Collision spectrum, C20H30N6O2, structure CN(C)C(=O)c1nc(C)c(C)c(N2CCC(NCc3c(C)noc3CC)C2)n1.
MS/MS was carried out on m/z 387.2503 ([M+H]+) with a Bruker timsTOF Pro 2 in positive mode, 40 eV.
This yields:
68.0495 206 C4H6N+
124.0761 463 C7H10NO+
163.0984 195 C8H11N4+
174.1033 52 C10H12N3+
191.1297 203 C10H15N4+
219.1245 93 C11H15N4O+
247.1551 127 C13H19N4O+
264.1824 999 C13H22N5O+
